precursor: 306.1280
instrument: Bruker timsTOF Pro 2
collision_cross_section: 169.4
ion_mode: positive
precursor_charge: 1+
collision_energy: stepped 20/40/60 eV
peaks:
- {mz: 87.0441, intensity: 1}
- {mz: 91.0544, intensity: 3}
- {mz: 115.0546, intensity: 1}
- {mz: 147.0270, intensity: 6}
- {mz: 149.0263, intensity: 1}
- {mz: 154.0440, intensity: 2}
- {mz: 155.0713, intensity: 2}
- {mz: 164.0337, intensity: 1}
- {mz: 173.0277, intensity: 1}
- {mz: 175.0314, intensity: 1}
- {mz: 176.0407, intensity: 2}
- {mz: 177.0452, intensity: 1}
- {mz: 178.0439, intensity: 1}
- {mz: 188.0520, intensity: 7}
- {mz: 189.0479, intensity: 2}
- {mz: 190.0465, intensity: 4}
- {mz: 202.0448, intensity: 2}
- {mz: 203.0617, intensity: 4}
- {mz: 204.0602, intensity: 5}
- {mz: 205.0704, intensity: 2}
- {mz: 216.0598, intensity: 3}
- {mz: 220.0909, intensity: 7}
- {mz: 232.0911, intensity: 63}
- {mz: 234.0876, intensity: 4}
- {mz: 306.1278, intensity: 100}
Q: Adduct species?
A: [M+H]+
Q: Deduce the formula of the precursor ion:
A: C15H20N3O2S+
Q: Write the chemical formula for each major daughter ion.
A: 232.0911 C12H14N3S+, 220.0909 C11H14N3S+, 216.0598 C11H10N3S+, 204.0602 C10H10N3S+, 188.0520 C11H10NS+
Q: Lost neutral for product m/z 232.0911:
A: C3H6O2
Q: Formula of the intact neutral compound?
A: C15H19N3O2S
Q: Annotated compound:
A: methyl 3-({8-thia-4,6-diazatricyclo[7.5.0.0,2,7]tetradeca-1(9),2,4,6-tetraen-3-yl}amino)propanoate
Q: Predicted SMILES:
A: COC(=O)CCNc1ncnc2sc3c(c12)CCCCC3
